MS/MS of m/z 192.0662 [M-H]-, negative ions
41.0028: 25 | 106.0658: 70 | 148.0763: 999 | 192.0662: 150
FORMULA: C10H11NO3
FRAGMENTS: 148.0763 C9H10NO-; 106.0658 C7H8N-
SMILES: CC(=O)Nc1cc(C(=O)O)ccc1C
NAME: 3-acetamido-4-methylbenzoic acid
INSTRUMENT: Orbitrap ID-X
COLLISION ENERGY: NCE 20
